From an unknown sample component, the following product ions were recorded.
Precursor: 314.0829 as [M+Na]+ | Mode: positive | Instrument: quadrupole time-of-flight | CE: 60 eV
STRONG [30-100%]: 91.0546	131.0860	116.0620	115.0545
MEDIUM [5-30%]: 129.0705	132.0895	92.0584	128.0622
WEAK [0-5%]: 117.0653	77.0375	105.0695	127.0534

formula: C15H17NO3S
smiles: Cc1cc(CS(=O)(=O)Cc2ccc3c(c2)CCC3)no1
name: 3-{[(2,3-dihydro-1H-inden-5-yl)methanesulfonyl]methyl}-5-methyl-1,2-oxazole
